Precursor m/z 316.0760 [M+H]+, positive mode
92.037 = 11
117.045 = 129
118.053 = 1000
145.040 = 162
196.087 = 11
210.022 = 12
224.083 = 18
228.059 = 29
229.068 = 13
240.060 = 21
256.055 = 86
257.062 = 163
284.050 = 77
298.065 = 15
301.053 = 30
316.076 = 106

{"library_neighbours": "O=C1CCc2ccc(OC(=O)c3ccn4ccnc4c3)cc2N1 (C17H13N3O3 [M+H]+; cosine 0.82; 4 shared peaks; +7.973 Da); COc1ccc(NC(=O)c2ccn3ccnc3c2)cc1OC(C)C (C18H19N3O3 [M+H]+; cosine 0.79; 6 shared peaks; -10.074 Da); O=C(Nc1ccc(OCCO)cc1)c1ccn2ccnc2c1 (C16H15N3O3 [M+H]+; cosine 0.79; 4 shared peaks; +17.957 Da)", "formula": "C15H13N3O3S", "smiles": "COC(=O)c1sc(NC(=O)c2ccc3nccn3c2)cc1C", "instrument": "Bruker timsTOF Pro 2", "collision_energy": "40 eV", "ccs": "177.9"}
